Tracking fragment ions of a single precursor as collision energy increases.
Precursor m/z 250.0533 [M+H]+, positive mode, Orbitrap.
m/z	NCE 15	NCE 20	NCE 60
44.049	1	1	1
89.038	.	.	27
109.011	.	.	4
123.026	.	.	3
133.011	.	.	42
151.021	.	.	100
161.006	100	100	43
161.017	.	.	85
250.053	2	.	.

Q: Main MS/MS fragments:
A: 161.006 C9H5OS+, 133.011 C8H5S+
Q: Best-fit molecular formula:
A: C12H11NO3S
Q: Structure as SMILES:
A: O=C(NC(C)C(=O)O)c1ccc2sccc2c1
